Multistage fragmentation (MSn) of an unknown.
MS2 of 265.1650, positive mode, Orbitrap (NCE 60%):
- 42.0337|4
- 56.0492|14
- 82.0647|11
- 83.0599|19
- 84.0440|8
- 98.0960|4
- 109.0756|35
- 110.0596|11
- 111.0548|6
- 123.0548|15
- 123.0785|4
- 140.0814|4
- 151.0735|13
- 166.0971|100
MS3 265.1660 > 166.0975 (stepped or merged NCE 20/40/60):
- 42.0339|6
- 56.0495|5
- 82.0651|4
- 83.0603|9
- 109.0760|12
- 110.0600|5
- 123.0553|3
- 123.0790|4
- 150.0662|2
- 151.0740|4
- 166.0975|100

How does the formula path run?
C13H21N4O2+ -(C5H9NO)-> C8H12N3O+
- What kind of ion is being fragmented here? [M+H]+
- Elemental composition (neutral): C13H20N4O2
- Structural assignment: CCCC1C(=O)NCCN1c1nc(C)cc(OC)n1
